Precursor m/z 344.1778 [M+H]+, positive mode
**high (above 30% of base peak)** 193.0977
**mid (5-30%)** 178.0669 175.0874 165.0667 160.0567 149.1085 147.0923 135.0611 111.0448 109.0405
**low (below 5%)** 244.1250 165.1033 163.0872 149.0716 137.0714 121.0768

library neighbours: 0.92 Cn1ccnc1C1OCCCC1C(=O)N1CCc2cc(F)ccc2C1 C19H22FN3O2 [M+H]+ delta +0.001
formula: C19H22FN3O2
fragments: 193.0977 C10H13N2O2+; 178.0669 C10H9FNO+; 165.0667 C8H9N2O2+; 135.0611 C9H8F+; 111.0448 C6H7O2+
smiles: Cn1ccnc1C1OCCCC1C(=O)N1CCc2c(F)cccc2C1
instrument: Bruker timsTOF Pro 2
collision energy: 40 eV
ccs: 176.2
